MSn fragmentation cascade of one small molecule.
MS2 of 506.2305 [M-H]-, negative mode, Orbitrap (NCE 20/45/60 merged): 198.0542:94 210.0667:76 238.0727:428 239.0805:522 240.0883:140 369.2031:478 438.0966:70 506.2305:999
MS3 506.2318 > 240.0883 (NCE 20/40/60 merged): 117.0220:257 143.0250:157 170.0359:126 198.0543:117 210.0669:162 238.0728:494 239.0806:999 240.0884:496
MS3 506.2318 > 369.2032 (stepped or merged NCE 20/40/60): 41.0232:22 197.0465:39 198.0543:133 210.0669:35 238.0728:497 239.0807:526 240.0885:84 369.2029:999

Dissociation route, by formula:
C26H29FN7O3- -(C14H19FN2O2)-> C12H10N5O-
C26H29FN7O3- -(C7H4FNO)-> C19H25N6O2-
FORMULA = C26H30FN7O3
CLASS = Diazanaphthalenes / Benzodiazines
SMILES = CCN(CCO)CCCOc1ccc2c(Nc3cc(CC(=O)Nc4cccc(F)c4)[nH]n3)ncnc2c1
